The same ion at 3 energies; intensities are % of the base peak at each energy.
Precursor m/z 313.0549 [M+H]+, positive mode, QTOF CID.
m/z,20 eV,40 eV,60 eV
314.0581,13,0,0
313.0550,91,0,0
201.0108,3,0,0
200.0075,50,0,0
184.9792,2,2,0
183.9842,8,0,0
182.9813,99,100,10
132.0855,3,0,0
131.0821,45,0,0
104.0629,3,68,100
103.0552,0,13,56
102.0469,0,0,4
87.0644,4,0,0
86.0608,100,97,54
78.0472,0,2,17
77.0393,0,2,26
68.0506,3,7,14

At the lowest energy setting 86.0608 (C4H8NO+) is the base peak; at the highest, 104.0629 (C8H8+) is.
1. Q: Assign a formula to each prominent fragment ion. 200.0075 C8H11BrN+; 182.9813 C8H8Br+; 131.0821 C5H11N2O2+; 104.0629 C8H8+; 103.0552 C8H7+; 86.0608 C4H8NO+; 78.0472 C6H6+; 77.0393 C6H5+
2. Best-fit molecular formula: C13H17BrN2O2
3. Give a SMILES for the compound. CC(NC(=O)C1CC(O)CN1)c1ccccc1Br
